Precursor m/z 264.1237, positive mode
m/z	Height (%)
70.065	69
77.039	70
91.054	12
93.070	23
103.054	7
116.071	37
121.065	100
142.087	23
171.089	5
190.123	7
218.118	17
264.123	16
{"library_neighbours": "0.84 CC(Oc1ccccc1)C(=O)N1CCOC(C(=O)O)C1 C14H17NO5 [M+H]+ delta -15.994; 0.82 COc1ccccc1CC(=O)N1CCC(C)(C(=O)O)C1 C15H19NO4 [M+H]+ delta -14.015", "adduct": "[M+H]+", "formula": "C14H17NO4", "fragments": "121.065 C8H9O+; 116.071 C5H10NO2+; 93.070 C7H9+; 77.039 C6H5+; 70.065 C4H8N+", "diagnostic_ions": "77.039 = phenyl; 70.065 = pyrrolinium (proline/pyrrolidine immonium)", "smiles": "c1ccccc1OC(C)C(=O)N1CCCC1C(=O)O", "instrument": "Bruker timsTOF Pro 2", "collision_energy": "20/40/60 eV combined", "ccs": "158.0"}
